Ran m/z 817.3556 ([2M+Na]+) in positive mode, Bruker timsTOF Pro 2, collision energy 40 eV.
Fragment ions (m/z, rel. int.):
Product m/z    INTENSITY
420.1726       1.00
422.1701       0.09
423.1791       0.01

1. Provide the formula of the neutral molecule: C22H27N3O2S
